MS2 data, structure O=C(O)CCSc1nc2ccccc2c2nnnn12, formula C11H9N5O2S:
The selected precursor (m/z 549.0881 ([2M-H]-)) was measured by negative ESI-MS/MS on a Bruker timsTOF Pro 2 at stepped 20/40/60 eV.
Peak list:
274.0401, 0.02 (C11H8N5O2S-);
202.0198, 1.00 (C8H4N5S-);
174.0133, 0.17;
146.0070, 0.21;
142.0412, 0.09
Ion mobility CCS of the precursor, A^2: 207.2
